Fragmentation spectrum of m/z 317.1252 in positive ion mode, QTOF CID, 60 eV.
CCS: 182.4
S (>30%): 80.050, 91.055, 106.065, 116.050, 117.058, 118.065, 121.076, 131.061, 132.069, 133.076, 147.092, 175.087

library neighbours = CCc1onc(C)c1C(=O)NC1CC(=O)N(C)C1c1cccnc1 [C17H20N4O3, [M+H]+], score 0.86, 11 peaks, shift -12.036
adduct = [M+H]+
neutral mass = 316.1172
formula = C15H16N4O4
fragments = 175.087 C10H11N2O+, 147.092 C9H11N2+, 132.069 C8H8N2+, 131.061 C8H7N2+, 118.065 C8H8N+, 117.058 C8H7N+, 116.050 C8H6N+, 80.050 C5H6N+
smiles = COc1cc(C(=O)NC2CC(=O)N(C)C2c2cccnc2)on1
